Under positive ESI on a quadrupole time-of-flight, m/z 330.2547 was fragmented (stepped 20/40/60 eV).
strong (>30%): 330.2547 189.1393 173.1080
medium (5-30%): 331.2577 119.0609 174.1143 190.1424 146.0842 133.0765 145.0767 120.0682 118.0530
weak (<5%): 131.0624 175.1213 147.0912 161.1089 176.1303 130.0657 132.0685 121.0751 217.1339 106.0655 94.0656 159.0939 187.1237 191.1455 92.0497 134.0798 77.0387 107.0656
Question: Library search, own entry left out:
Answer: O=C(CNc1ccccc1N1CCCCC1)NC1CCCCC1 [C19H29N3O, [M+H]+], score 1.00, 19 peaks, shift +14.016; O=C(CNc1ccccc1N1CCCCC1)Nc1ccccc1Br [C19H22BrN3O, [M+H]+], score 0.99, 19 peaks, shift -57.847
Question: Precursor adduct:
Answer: [M+H]+
Question: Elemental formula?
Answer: C20H31N3O
Question: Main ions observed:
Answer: 189.1393 C12H17N2+, 173.1080 C11H13N2+, 119.0609 C7H7N2+
Question: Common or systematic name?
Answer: N-cycloheptyl-2-{[2-(piperidin-1-yl)phenyl]amino}acetamide
Question: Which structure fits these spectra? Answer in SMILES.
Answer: O=C(CNc1ccccc1N1CCCCC1)NC1CCCCCC1
